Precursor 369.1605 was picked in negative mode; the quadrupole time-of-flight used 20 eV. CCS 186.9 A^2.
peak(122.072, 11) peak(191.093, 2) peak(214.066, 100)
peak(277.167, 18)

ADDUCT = [M-H]-
FORMULA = C16H26N4O4S
FRAGMENTS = 277.167 C14H21N4O2-, 214.066 C8H12N3O2S-, 122.072 C6H8N3-
RDBE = 6
SMILES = Cn1cc(C2CS(=O)(=O)CCN2C(=O)NCCOC2CCCC2)cn1
